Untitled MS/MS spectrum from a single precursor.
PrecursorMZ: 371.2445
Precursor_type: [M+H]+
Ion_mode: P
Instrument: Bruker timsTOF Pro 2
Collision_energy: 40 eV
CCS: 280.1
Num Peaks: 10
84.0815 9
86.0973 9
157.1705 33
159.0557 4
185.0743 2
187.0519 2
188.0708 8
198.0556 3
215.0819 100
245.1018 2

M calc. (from [M+H]+): 371.2445 - 1.0073 = 370.2372 Da
formula_candidates=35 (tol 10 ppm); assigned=C21H30N4O2; error=+0.9 ppm; rdbe=9
Sub-formulas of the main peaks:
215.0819 C12H11N2O2+, loss of C9H20N2
159.0557 C9H7N2O+, loss of C12H24N2O
157.1705 C9H21N2+, loss of C12H10N2O2
86.0973 C5H12N+, loss of C16H19N3O2
84.0815 C5H10N+, loss of C16H21N3O2
Likely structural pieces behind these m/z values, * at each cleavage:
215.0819 *Cc1c[nH]nc1-c1ccc2c(c1)OCCO2
157.1705 *N1CCC(CN(CC)CC)C1
86.0973 *CN(CC)CC
84.0815 *CN(CC)CC
Candidate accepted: CCN(CC)CC1CCN(Cc2c[nH]nc2-c2ccc3c(c2)OCCO3)C1, C21H30N4O2.
